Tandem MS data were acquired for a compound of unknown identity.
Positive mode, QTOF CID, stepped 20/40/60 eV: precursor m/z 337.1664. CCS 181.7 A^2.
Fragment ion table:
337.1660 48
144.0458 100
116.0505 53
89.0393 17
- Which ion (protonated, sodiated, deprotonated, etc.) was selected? [M+H]+
- Neutral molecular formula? C19H20N4O2
- Predicted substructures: amide; nitrile; benzene ring; pyrrolidine
- Can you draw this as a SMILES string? Cc1noc(C23CCCC2CN(C(=O)c2ccc(C#N)cc2C)C3)n1
